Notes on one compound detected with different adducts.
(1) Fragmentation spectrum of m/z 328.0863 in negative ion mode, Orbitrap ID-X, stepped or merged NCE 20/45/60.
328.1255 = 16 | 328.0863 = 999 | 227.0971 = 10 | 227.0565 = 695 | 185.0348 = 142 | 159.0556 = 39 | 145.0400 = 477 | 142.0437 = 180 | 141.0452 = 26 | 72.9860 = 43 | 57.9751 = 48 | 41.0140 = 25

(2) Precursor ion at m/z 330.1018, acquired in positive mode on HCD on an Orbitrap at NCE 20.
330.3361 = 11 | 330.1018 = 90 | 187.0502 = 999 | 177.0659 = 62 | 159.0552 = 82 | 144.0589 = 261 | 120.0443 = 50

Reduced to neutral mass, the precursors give 329.0936 from 328.0863 as [M-H]-; 329.0945 from 330.1018 as [M+H]+.
{"formula": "C15H15N5O2S", "fragments": "from the [M-H]- precursor, 185.0348 C10H5N2O2-; 159.0556 C9H7N2O-", "name": "2-(4-Oxo-4H-quinazolin-3-yl)-N-(5-propyl-[1,3,4]thiadiazol-2-yl)-acetamide", "smiles": "CCCc1nnc(NC(=O)Cn2cnc3ccccc3c2=O)s1"}
